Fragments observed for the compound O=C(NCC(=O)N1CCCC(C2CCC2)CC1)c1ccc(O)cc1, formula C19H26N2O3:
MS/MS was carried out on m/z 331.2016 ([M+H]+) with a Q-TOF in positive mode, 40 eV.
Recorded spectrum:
strong (>30%): 121.029 154.160
medium (5-30%): 93.034 211.181
weak (<5%): 95.086 152.144
CCS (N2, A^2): 186.2
